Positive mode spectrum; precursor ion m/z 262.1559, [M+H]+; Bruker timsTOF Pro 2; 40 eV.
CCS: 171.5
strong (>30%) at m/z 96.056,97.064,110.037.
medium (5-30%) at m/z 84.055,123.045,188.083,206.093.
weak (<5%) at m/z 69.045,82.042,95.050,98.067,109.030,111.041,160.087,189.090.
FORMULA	C14H19N3O2
GROUPS	benzene ring
SMILES	CC(C)COc1ccc(OCc2ncnn2C)cc1
